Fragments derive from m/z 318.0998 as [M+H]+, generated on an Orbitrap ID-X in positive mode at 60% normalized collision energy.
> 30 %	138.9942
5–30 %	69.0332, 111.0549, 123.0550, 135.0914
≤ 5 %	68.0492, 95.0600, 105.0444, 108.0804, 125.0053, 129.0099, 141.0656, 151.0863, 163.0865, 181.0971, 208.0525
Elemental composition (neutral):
C16H16ClN3O2
SMILES:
Cc1ccc(=O)n(CC2CN(C(=O)c3ccccc3Cl)C2)n1
